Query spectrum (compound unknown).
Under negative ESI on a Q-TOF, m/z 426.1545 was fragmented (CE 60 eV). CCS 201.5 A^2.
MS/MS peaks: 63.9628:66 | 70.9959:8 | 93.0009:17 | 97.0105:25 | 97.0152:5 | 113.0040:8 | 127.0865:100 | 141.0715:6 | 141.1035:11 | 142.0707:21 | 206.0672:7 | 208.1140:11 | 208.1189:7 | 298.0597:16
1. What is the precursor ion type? [M-H]-
2. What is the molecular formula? C19H29N3O4S2
3. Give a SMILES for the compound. C1CCC(c2nc(CS(=O)(=O)C(C)C(=O)N3CCN(C(C)=O)CC3)cs2)CC1
4. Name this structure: 1-(4-acetylpiperazin-1-yl)-2-[(2-cyclohexyl-1,3-thiazol-4-yl)methanesulfonyl]propan-1-one
